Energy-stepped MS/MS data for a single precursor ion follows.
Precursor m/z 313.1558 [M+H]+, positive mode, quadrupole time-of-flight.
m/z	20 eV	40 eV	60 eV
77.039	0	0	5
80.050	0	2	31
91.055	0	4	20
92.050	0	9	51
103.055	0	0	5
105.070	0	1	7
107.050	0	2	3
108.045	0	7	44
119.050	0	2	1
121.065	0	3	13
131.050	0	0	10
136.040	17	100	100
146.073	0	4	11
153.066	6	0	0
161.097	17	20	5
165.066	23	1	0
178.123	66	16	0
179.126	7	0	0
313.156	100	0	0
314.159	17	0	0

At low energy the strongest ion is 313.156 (C18H21N2O3+), but at high energy 136.040 (C7H6NO2+) outgrows it.
FORMULA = C18H20N2O3
SMILES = COc1ccccc1C1CCN(C(=O)c2cncc(C)c2O)C1
